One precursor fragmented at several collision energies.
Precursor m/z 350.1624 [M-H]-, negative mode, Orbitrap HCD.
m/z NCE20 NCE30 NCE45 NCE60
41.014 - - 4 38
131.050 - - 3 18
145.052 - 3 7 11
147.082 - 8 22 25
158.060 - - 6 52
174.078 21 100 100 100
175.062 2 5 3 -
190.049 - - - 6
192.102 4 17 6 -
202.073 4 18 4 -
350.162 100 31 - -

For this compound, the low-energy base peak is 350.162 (C19H20N5O2-) and the high-energy base peak is 174.078 (C8H8N5-).
Question: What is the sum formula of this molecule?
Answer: C19H21N5O2
Question: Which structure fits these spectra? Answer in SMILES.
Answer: N(Cc1nc(-c2ccccn2)n[nH]1)C(=O)C(C)(O)CCc1ccccc1
